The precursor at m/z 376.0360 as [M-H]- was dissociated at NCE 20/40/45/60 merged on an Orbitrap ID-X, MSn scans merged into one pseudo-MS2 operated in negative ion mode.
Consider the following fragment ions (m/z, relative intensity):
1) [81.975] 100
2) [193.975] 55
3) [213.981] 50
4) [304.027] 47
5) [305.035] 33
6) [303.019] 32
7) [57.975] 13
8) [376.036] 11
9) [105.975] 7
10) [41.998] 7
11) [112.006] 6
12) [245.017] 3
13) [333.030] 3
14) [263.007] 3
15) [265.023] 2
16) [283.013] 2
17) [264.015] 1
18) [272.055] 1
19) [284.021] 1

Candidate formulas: C18H11F3NO3P (+1.1 ppm), C15H9F6N3S (+3.0 ppm), C17H10F3N3O2S (-3.5 ppm), C19H8FN3O5 (-4.0 ppm), C21H10F2NO2P (+4.1 ppm); 86 CHNOPSFCl formulas within 5 ppm. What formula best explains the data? C17H10F3N3O2S. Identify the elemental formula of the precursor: C17H9F3N3O2S-. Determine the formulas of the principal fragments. 41.998 CNO-. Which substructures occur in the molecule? benzene ring; pyridine; thiophene; pyrimidine; trifluoromethyl. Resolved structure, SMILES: O=c1[nH]c(=O)c2sc3nc(Cc4ccccc4)cc(C(F)(F)F)c3c2[nH]1.
